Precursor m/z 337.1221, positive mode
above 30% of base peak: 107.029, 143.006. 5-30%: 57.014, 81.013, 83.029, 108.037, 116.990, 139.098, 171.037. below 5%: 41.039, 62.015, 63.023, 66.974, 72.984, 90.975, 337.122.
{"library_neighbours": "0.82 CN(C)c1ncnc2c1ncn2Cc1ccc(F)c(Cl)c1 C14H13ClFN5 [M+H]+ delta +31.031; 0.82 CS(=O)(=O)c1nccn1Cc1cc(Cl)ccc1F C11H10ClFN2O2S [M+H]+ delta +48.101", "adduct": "[M+H]+", "candidate_formulas": "C16H18ClFN4O (-1.5 ppm), C13H21FN2O5S (-2.1 ppm), C11H15F3N6O3 (-2.8 ppm), C19H19F3S (-3.4 ppm), C12H24F3O3PS (+3.7 ppm); 40 CHNOPSFCl formulas within 5 ppm", "formula": "C16H18ClFN4O", "fragments": "171.037 C9H9ClF+; 139.098 C6H11N4+; 41.039 C3H5+", "smiles": "Cc1nnc(NC(=O)C(C)(C)c2ccc(Cl)cc2F)n1C1CC1", "instrument": "Orbitrap ID-X, MSn scans merged into one pseudo-MS2", "collision_energy": "stepped or merged NCE 20/40/45/60"}
